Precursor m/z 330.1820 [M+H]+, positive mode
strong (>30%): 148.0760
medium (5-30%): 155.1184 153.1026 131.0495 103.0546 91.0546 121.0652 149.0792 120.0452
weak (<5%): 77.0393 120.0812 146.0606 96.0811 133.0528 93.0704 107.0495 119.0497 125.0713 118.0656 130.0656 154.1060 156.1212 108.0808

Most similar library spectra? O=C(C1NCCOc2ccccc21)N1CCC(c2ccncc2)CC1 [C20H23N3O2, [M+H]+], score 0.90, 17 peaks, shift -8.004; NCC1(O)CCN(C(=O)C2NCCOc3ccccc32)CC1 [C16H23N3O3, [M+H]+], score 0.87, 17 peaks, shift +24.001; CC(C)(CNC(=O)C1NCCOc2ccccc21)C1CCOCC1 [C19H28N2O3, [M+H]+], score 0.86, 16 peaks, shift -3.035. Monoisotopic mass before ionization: 329.1739. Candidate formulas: C18H23N3O3 (+2.4 ppm), C13H24ClN7O (+5.0 ppm), C18H23F4N (-5.9 ppm), C13H29FNO5P (-6.1 ppm), C13H29F2N3S2 (-7.2 ppm); 36 CHNOPSFCl formulas within 10 ppm. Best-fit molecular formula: C18H23N3O3. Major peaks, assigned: 155.1184 C8H15N2O+, 153.1026 C8H13N2O+, 148.0760 C9H10NO+. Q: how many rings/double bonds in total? 9. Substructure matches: amide; lactam; secondary amine; benzene ring; piperidine. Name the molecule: 8-(2,3,4,5-tetrahydro-1,4-benzoxazepine-5-carbonyl)-2,8-diazaspiro[4.5]decan-1-one. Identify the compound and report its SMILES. O=C(C1NCCOc2ccccc21)N1CCC2(CCNC2=O)CC1. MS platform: Bruker timsTOF Pro 2. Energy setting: 60 eV. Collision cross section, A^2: 173.3.
